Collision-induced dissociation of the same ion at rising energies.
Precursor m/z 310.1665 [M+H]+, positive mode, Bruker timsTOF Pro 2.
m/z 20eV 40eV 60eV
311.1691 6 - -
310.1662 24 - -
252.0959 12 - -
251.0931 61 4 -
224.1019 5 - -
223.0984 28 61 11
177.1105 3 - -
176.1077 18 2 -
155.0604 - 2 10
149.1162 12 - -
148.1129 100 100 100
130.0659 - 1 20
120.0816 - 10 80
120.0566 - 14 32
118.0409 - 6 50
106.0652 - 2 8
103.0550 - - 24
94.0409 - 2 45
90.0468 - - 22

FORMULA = C17H19N5O
SMILES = CCN(C)C(C(=O)Nc1ccnc2ccnn12)c1ccccc1
NAME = 2-[ethyl(methyl)amino]-2-phenyl-N-{pyrazolo[1,5-a]pyrimidin-7-yl}acetamide
